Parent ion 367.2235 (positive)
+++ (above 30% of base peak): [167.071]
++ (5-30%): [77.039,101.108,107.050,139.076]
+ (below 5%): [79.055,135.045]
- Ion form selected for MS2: [M+H]+
- Formulas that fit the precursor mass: C15H26F4N6 (+2.0 ppm), C19H30N2O5 (+2.1 ppm), C17H35FN2OS2 (-3.4 ppm), C12H27FN8O4 (+6.3 ppm); 39 CHNOPSFCl formulas within 10 ppm
- MolecularFormula: C19H30N2O5
- What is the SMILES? COC(=O)c1oc(C(C)N2CCN(C(=O)OC(C)(C)C)C(C)C2)cc1C
- MS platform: Bruker timsTOF Pro 2
- Which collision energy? 40 eV
- CCS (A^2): 196.7
